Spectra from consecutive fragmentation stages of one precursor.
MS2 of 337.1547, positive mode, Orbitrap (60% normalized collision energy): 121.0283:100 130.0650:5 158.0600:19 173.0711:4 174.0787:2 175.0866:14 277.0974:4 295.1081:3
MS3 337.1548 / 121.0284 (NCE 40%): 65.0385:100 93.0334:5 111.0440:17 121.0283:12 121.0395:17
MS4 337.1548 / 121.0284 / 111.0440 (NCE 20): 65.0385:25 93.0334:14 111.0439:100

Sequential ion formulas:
C20H21N2O3+, minus C13H16N2O gives C7H5O2+
{"adduct": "[M+H]+", "formula": "C20H20N2O3", "smiles": "c1cc(-c2cncc(CNC(=O)c3ccc(OC(C)C)cc3)c2)co1"}
